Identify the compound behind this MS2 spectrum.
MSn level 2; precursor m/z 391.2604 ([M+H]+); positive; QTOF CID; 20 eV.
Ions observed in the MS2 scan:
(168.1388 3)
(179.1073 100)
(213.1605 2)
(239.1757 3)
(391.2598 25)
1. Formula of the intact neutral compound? C22H34N2O4
2. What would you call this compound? N-[1-(4,5-dimethoxy-2-methylphenyl)ethyl]-2-{1-oxa-4-azaspiro[5.5]undecan-4-yl}acetamide
3. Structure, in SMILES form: c1(OC)cc(C)c(C(C)NC(=O)CN2CCOC3(CCCCC3)C2)cc1OC
